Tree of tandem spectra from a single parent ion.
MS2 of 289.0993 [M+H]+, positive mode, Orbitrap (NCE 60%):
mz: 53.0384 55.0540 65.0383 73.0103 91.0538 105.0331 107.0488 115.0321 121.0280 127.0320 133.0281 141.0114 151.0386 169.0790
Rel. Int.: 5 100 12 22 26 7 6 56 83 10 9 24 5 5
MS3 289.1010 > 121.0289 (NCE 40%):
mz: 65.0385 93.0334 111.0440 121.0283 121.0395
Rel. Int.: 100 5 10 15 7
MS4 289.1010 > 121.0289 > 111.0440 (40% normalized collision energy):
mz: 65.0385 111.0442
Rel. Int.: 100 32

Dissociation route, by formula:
C15H17N2O2S+ -(C8H12N2S)-> C7H5O2+
1. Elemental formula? C15H16N2O2S
2. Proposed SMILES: Cc1cnc(NC(=O)c2ccccc2OCC2CC2)s1
